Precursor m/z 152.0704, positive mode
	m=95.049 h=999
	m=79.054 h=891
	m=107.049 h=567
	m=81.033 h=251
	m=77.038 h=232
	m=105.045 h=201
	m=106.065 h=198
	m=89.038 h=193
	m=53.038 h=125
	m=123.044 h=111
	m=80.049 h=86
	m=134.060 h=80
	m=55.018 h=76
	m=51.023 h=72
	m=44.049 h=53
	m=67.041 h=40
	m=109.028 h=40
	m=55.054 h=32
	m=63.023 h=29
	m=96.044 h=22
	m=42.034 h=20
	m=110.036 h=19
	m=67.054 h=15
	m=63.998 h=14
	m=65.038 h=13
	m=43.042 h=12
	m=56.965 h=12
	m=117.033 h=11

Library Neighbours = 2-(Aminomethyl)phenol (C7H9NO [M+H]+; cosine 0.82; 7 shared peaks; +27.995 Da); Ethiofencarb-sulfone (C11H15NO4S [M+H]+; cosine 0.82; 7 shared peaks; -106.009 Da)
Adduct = [M+H-H2O]+
Candidate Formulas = C6H13F2NS (+0.1 ppm), C8H11NO3 (-1.2 ppm)
Formula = C8H11NO3
Fragments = 123.044 C7H7O2+, 107.049 C7H7O+, 106.065 C7H8N+, 95.049 C6H7O+, 89.038 C7H5+, 81.033 C5H5O+, 79.054 C6H7+, 77.038 C6H5+
Rdbe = 4
Np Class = Alkaloids; Tyrosine alkaloids; Phenylethylamines
Smiles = c1cc(C(O)CN)cc(O)c1O
Name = norepinephrine
Reported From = Vicia faba, Portulaca oleracea, Homo sapiens and others
Instrument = Orbitrap ID-X
Collision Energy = NCE 60%
